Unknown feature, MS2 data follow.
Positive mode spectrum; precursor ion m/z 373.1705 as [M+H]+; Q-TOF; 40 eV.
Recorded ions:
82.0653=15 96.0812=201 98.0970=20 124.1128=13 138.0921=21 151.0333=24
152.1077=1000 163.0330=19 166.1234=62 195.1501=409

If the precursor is [M+H]+, then M = 373.1705 - 1.0073 = 372.1632 Da.
formula_candidates=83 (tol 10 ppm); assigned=C19H24N4O2S; error=+3.3 ppm; rdbe=10
Top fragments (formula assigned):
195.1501 C11H19N2O+, loss of C8H6N2OS
166.1234 C10H16NO+, loss of C9H9N3OS
152.1077 C9H14NO+, loss of C10H11N3OS
96.0812 C6H10N+, loss of C13H15N3O2S
Bond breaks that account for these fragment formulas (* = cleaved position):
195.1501 *CN1CCC(N2CCCCC2=O)CC1
166.1234 *CCC(CC*)N1CCCCC1=O
96.0812 *CN1CCC(*)CC1
This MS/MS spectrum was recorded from C1CCCC(=O)N1C1CCN(CC(=O)Nc2nc3ccccc3s2)CC1, which has the formula C19H24N4O2S.
